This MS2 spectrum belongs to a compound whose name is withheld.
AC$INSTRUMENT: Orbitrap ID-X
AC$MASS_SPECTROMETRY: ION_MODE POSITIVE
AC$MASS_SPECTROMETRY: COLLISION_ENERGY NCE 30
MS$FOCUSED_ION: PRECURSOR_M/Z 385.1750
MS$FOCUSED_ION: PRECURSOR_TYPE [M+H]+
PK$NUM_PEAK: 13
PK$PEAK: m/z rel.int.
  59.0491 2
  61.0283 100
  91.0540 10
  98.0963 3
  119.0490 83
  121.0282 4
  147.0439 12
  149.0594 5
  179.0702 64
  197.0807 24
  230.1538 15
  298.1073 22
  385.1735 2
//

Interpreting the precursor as [M+H]+ gives M = 385.1750 - 1.0073, i.e. 384.1677 Da.
Candidates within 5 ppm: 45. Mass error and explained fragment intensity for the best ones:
C16H25ClN6O3 +0.1 ppm, 100%
C15H25N6O4P +0.6 ppm, 100%
C21H24N2O5 -2.1 ppm, 100%
Fragment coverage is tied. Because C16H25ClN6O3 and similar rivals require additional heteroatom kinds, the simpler C21H24N2O5 is chosen (-2.1 ppm; RDBE 11).
MS2 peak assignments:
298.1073 C17H16NO4+, loss of morpholine (C4H9NO)
179.0702 C10H11O3+, loss of C11H14N2O2
147.0439 C9H7O2+, loss of C12H18N2O3
119.0490 C8H7O+, loss of C13H18N2O4
61.0283 C2H5O2+, loss of C19H20N2O3
Substructures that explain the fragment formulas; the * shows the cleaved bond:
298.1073 *C(=O)c1ccc(NC(=O)c2ccccc2OCCOC)cc1
179.0702 *C(=O)c1ccccc1OCCOC
147.0439 *CCOc1ccccc1C(*)=O
119.0490 *CCOc1ccccc1*
Everything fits COCCOc1ccccc1C(=O)Nc1ccc(C(=O)N2CCOCC2)cc1, a C21H24N2O5 molecule.
